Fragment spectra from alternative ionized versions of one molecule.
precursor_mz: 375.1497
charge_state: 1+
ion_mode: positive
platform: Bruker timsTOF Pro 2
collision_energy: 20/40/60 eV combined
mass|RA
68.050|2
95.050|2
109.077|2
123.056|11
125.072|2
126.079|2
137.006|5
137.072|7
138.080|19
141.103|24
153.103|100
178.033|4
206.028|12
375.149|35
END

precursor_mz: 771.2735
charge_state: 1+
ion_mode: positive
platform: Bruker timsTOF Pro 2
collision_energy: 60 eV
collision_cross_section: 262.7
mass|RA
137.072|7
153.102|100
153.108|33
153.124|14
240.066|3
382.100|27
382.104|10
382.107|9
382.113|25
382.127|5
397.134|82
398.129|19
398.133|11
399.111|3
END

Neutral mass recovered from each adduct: 374.1424 from 375.1497 as [M+H]+, 374.1421 from 771.2735 as [2M+Na]+.
formula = C18H22N4O3S
fragments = from the [M+H]+ precursor, 206.028 C10H8NO2S+; 153.103 C8H13N2O+; 141.103 C7H13N2O+; 138.080 C7H10N2O+; 123.056 C6H7N2O+
smiles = CCc1nn(C)c(OC)c1CNC(=O)c1sc(-c2ccc(C)o2)nc1C
